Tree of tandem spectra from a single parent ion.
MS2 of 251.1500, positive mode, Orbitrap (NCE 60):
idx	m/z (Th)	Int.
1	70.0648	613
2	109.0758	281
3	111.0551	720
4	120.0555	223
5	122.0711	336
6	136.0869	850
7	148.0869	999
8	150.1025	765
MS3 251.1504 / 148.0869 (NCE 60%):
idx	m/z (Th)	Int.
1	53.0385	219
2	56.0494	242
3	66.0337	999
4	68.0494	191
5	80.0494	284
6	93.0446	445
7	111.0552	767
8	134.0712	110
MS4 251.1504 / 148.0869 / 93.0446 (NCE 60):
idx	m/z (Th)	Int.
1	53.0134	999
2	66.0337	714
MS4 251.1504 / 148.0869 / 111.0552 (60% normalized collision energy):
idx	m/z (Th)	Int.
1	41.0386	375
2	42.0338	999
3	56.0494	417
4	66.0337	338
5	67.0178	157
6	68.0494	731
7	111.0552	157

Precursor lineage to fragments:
C12H19N4O2+, minus C4H9NO2 gives C8H10N3+, minus C3H5N gives C5H5N2+
Adduct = [M+H]+
Formula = C12H18N4O2
Smiles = COCCN1CCN(c2nccc(C)n2)CC1=O
